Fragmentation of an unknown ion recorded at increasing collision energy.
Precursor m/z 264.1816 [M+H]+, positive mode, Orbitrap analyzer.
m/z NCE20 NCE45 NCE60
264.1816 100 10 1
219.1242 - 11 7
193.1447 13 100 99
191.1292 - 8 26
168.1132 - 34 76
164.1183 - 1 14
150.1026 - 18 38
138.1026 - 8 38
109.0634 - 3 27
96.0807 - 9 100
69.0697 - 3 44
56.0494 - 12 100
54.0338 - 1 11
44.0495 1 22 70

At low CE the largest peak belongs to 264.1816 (C13H22N5O+); by high CE, 56.0494 (C3H6N+) is largest.
1. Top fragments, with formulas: 219.1242 C11H15N4O+, 193.1447 C10H17N4+, 191.1292 C10H15N4+, 164.1183 C9H14N3+, 150.1026 C8H12N3+, 138.1026 C7H12N3+, 109.0634 C5H7N3+, 69.0697 C5H9+
2. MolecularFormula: C13H21N5O
3. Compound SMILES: CCNC(=O)N1CCn2c(nnc2C2CCCC2)C1
4. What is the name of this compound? 3-cyclopentyl-N-ethyl-5H,6H,7H,8H-[1,2,4]triazolo[4,3-a]pyrazine-7-carboxamide
